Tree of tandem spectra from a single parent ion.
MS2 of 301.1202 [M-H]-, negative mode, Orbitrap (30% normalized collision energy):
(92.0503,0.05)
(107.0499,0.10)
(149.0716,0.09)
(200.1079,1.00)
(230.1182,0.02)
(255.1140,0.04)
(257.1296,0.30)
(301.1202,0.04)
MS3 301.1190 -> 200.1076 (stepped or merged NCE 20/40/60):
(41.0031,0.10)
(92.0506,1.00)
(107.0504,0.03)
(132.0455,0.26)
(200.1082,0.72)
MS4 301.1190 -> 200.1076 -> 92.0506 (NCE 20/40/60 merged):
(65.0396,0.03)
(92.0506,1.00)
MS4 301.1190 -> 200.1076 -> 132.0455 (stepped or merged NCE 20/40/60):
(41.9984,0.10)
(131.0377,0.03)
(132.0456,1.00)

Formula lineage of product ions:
C16H17N2O4- -(C3H3NO3)-> C13H14NO- -(C7H8O)-> C6H6N-
C16H17N2O4- -(C3H3NO3)-> C13H14NO- -(C5H8)-> C8H6NO-
1. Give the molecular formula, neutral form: C16H18N2O4
2. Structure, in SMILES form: O=C(O)CNC(=O)c1ccc(NC(=O)CC2C=CCC2)cc1
